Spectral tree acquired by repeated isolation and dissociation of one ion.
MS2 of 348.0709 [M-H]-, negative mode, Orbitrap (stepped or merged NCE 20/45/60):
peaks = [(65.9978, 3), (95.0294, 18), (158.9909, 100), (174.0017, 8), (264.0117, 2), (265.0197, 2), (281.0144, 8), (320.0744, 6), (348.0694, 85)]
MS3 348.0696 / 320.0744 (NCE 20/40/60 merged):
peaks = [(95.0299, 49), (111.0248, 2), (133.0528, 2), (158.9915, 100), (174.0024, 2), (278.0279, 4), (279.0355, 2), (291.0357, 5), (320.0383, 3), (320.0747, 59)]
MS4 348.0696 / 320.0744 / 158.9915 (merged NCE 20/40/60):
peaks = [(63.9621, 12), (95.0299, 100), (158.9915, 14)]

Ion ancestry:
C17H15FNO4S-, minus CO gives C16H15FNO3S-
{"formula": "C17H16FNO4S", "name": "4-fluoro-N-(spiro[1,3-benzodioxole-2,1'-cyclopentan]-5-yl)benzenesulfonamide", "smiles": "O=S(=O)(Nc1ccc2c(c1)OC1(CCCC1)O2)c1ccc(F)cc1"}
